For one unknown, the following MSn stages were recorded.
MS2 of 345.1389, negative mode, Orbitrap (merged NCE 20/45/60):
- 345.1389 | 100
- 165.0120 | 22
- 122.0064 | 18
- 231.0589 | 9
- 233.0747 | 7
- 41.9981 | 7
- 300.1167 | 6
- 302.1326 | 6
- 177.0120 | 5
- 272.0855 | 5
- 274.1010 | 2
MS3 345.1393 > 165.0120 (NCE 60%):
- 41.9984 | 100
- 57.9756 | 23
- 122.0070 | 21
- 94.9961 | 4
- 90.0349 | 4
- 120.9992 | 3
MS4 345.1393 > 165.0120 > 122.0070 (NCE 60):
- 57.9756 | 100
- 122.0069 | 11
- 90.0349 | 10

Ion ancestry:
C17H21N4O2S- -(C10H16N2O)-> C7H5N2OS- -(CHNO)-> C6H4NS-
Which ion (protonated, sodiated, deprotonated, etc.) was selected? [M-H]-
Formula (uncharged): C17H22N4O2S
Connectivity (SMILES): O=C(N)C1CCCN1C1CCN(C(=O)c2cc3ccsc3[nH]2)CC1
